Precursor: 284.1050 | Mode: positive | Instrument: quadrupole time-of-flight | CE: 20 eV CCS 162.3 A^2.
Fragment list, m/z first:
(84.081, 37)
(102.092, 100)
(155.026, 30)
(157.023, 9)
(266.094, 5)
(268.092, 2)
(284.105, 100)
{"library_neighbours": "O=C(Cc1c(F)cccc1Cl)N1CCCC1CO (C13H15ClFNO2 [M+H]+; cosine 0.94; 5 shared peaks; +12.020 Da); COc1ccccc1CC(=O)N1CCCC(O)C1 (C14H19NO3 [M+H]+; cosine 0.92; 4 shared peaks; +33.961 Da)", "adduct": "[M+H]+", "candidate_formulas": "C14H18ClNO3 (+0.7 ppm), C9H15F2N3O5 (-0.9 ppm), C10H16F3N3OS (+3.9 ppm), C12H17N3O3S (-4.7 ppm), C7H14F5N3O3 (+7.7 ppm); 28 CHNOPSFCl formulas within 10 ppm", "formula": "C14H18ClNO3", "fragments": "155.026 C8H8ClO+, 102.092 C5H12NO+, 84.081 C5H10N+", "diagnostic_ions": "84.081 = tetrahydropyridinium (piperidine type)", "smiles": "COc1ccc(Cl)cc1CC(=O)N1CCCC(O)C1"}
